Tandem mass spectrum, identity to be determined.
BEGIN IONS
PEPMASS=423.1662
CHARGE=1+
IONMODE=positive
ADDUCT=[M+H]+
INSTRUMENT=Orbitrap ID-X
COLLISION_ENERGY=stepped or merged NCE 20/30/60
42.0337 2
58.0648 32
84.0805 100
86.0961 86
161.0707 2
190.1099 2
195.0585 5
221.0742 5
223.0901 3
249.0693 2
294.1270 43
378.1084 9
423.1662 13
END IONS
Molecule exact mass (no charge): 422.1588. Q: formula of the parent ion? C20H25F2N4O2S+. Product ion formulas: 378.1084 C18H18F2N3O2S+, 294.1270 C14H20N3O2S+, 223.0901 C11H15N2OS+, 221.0742 C11H13N2OS+, 195.0585 C9H11N2OS+, 86.0961 C5H12N+, 84.0805 C5H10N+, 58.0648 C3H8N+. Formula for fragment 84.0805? C5H10N+. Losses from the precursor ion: C2H7N (dimethylamine or ethylamine) to 378.1084. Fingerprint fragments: 58.0648 = dimethyliminium. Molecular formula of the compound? C20H24F2N4O2S. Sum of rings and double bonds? 10. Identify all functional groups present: amide, tertiary amine, thioether, benzene ring, pyrimidine, aryl fluoride. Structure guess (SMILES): CN(C)CCCn1c2c(c(SCC(=O)Nc3ccc(F)cc3F)nc1=O)CCC2.
